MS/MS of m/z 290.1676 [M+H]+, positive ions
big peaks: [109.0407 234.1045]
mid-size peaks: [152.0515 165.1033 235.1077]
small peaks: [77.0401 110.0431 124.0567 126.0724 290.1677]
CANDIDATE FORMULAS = C16H23N3S (-3.3 ppm), C10H22F3N3O3 (-3.5 ppm), C16H20FN3O (+4.4 ppm); 13 CHNOPSFCl formulas within 10 ppm
FORMULA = C16H20FN3O
PRECURSOR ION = C16H21FN3O+
NEUTRAL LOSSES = C4H8 (butene) to 234.1045
NAME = 1-tert-butyl-N-(2-fluorophenyl)-N,5-dimethyl-1H-pyrazole-3-carboxamide
SMILES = Cc1cc(C(=O)N(C)c2ccccc2F)nn1C(C)(C)C
INSTRUMENT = Bruker timsTOF Pro 2
COLLISION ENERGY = 20/40/60 eV combined
